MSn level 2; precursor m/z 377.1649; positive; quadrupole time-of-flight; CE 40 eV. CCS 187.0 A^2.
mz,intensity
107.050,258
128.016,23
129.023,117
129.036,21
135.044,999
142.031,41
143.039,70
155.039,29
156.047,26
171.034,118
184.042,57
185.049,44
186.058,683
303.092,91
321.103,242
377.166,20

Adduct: [M+H]+
Neutral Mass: 376.1569
Precursor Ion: C18H25N4O3S+
Fragments: 321.103 C14H17N4O3S+, 303.092 C14H15N4O2S+, 185.049 C6H9N4OS+, 135.044 C8H7O2+, 107.050 C7H7O+
Neutral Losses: C4H8 (butene) to 321.103
Formula: C18H24N4O3S
Rdbe: 9
Groups: carboxylic acid, aniline nitrogen, thioether, benzene ring, morpholine
Name: 4-({[4-(2-methylpropyl)-5-(morpholin-4-yl)-4H-1,2,4-triazol-3-yl]sulfanyl}methyl)benzoic acid
Smiles: CC(C)Cn1c(SCc2ccc(C(=O)O)cc2)nnc1N1CCOCC1
